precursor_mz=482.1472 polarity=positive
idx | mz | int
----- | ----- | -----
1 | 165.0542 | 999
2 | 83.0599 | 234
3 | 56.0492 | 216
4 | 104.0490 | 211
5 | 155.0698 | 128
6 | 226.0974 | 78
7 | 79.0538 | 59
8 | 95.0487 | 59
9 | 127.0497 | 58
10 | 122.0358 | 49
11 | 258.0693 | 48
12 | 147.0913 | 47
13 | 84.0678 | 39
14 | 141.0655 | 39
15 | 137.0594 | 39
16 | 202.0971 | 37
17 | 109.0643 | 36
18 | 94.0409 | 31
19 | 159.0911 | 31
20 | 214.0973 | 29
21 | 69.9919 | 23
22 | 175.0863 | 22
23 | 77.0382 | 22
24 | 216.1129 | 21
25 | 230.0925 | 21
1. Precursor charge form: [M+H]+
2. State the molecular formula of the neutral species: C23H23N5O5S
3. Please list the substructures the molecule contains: amide; methoxy; thioether; benzene ring; pyrazole
4. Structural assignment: COc1ccc(-c2nnc(SCC(=O)Nc3c(C)n(C)n(-c4ccccc4)c3=O)o2)cc1OC
5. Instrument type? Orbitrap ID-X
6. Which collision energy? 60% (normalized)
